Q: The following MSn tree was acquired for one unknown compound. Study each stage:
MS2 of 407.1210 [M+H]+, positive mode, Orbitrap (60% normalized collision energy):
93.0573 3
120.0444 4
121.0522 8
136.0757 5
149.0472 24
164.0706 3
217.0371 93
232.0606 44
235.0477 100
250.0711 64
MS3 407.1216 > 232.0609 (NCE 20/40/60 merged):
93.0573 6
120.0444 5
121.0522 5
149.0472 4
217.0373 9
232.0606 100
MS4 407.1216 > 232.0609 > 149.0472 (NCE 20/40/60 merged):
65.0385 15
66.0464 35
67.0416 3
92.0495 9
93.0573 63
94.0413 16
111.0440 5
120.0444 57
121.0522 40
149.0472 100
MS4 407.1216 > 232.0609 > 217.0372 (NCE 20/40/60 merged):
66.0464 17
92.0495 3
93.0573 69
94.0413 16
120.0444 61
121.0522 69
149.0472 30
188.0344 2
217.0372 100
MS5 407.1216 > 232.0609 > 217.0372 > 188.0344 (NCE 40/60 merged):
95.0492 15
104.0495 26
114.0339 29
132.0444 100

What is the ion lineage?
C20H18F3N2O4+ -(C8H8F3N)-> C12H10NO4+ -(CH3)-> C11H7NO4+ -(CHO)-> C10H6NO3+
What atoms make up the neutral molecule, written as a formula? C20H17F3N2O4
Compound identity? Tasquinimod
What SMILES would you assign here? COc1cccc2c1c(O)c(C(=O)N(C)c1ccc(C(F)(F)F)cc1)c(=O)n2C
